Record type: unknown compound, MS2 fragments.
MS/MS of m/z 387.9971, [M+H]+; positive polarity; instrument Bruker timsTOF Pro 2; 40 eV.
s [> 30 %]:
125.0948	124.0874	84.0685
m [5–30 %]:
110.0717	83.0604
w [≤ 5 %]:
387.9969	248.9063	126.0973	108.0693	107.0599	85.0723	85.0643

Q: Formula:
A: C13H14BrN3O4S
Q: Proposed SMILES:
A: Cc1nn(C)c(C)c1NS(=O)(=O)c1cc(C(=O)O)ccc1Br
